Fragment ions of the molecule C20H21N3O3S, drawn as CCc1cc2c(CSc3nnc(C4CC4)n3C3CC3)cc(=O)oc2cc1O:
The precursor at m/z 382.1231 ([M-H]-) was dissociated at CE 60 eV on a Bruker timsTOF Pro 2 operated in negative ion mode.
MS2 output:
m/z|INTENSITY
105.034|2
131.051|6
139.021|86
145.066|16
145.072|5
146.036|4
158.036|9
158.042|5
159.045|100
160.055|3
173.060|40
174.068|34
180.059|2
187.042|11
201.055|30
214.051|6
